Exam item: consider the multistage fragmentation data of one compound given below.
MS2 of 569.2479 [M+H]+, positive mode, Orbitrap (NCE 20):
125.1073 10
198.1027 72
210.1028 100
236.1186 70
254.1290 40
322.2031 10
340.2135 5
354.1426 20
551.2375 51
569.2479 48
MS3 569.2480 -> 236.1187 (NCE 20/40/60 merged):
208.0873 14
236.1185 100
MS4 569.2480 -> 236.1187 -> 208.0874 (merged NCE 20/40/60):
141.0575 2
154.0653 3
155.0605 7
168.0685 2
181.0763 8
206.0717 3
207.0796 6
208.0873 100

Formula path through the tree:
C29H32F3N6O3+ -(C14H18F3N3O3)-> C15H14N3+ -(C2H4)-> C13H10N3+
From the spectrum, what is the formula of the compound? C29H31F3N6O3
State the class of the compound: Benzenoids > Benzene and substituted derivatives > Benzoic acids and derivatives
Proposed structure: O=C(NCC(=O)N1CCC(NC2CCC(O)(c3ccc(-c4ncccn4)cn3)CC2)C1)c1cccc(C(F)(F)F)c1
